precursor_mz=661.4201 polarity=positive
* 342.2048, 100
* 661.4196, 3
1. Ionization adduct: [2M+Na]+
2. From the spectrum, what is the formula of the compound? C19H29NO3
3. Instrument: Bruker timsTOF Pro 2
4. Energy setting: 20 eV
5. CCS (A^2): 267.8
